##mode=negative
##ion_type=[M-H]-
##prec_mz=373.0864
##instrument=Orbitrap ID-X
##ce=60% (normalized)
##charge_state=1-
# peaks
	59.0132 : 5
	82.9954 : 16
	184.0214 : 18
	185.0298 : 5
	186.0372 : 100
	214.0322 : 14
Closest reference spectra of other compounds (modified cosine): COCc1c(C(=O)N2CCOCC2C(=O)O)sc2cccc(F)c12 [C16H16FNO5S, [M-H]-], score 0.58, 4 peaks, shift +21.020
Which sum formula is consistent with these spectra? C18H18N2O5S
For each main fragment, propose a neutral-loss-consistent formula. 214.0322 C12H8NOS-; 82.9954 C4H3S-; 59.0132 C2H3O2-
Functional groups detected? lactam; ketone; alcohol; pyridine; thiophene
Which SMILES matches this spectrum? O=C(C1=C(O)C(=O)N(CCOCCO)C1c1ccccn1)c1cccs1
Identify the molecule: 4-hydroxy-1-[2-(2-hydroxyethoxy)ethyl]-2-pyridin-2-yl-3-(thiophene-2-carbonyl)-2H-pyrrol-5-one
